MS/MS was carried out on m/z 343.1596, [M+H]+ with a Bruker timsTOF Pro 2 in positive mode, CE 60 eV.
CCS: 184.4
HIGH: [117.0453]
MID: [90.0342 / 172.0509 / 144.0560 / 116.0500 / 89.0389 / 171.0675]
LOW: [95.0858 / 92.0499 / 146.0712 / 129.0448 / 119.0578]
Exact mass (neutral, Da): 342.1514. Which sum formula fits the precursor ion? C18H23N4OS+. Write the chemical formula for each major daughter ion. 172.0509 C9H6N3O+, 171.0675 C9H7N4+, 146.0712 C8H8N3+, 144.0560 C8H6N3+, 95.0858 C7H11+. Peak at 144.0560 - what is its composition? C8H6N3+. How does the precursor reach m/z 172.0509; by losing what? C9H17NS. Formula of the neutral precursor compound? C18H22N4OS. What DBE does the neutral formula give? 10. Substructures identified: amide, aniline nitrogen, thioether, benzene ring. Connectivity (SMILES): Nc1c(C(=O)N2CCSC3(CCCCC3)C2)nnc2ccccc12. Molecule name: 3-{1-thia-4-azaspiro[5.5]undecane-4-carbonyl}cinnolin-4-amine.
